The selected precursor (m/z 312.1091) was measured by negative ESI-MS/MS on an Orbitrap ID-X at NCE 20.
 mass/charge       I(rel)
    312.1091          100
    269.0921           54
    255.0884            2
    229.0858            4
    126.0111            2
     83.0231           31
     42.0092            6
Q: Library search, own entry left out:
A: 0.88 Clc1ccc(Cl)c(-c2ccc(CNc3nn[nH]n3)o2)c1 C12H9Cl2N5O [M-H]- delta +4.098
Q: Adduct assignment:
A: [M-H]-
Q: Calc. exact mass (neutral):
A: 313.1175
Q: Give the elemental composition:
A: C15H15N5O3
Q: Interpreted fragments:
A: 83.0231 CHN5-
Q: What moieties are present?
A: ester; benzene ring; furan
Q: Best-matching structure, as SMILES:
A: CCOC(=O)c1ccc(-c2ccc(CNc3nn[nH]n3)o2)cc1
